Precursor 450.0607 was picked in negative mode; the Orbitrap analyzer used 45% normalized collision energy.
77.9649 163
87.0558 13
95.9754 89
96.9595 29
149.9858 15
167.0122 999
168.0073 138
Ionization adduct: [M-H]-
Neutral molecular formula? C13H18ClN7O7S
What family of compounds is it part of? Nucleosides, nucleotides, and analogues > Purine nucleosides
Substructures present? amide, alcohol, primary amine, sulfonamide, imidazole, pyrimidine, aryl chloride
Elucidated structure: CC(N)C(=O)NS(=O)(=O)OCC1OC(n2cnc3c(N)nc(Cl)nc32)C(O)C1O
Identify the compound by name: Ascamycin
Which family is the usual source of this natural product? Streptomycetaceae
